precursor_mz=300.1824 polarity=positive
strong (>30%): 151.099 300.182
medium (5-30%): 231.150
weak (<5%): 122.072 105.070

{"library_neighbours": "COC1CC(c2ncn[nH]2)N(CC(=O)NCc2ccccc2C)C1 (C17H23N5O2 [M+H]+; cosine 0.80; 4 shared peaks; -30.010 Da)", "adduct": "[M+H]+", "formula": "C16H21N5O", "fragments": "231.150 C14H19N2O+, 151.099 C7H11N4+", "groups": "amide, tertiary amine, benzene ring, pyrrolidine", "smiles": "Cc1cccc(CNC(=O)CN2CCCC2c2nnc[nH]2)c1", "instrument": "Bruker timsTOF Pro 2", "collision_energy": "20 eV", "ccs": "175.4"}
